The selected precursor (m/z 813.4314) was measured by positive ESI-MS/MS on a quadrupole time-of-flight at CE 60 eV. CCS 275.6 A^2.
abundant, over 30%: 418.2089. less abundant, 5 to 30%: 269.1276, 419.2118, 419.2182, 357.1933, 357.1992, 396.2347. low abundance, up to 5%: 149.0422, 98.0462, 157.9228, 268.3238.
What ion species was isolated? [2M+Na]+
Neutral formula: C23H29N3O3
Assign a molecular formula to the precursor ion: C46H58N6NaO6+
MS2 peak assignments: 269.1276 C16H17N2O2+
Q: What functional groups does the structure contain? amide, benzene ring, piperidine
Please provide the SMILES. Cc1nc(-c2ccccc2)oc1C(=O)N1CCC(NC(=O)CC2CCCC2)CC1
What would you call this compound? 2-cyclopentyl-N-[1-(4-methyl-2-phenyl-1,3-oxazole-5-carbonyl)piperidin-4-yl]acetamide
